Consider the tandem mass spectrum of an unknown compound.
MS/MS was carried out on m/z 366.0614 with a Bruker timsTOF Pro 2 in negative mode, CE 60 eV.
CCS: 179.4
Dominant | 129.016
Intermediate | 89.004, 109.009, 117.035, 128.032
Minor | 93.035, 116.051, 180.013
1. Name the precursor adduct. [M-H]-
2. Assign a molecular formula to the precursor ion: C17H14F2NO4S-
3. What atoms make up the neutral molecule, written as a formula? C17H15F2NO4S
4. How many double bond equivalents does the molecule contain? 10
5. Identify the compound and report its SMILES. CC(Oc1ccc(F)c(F)c1)C(=O)NC1CS(=O)(=O)c2ccccc21
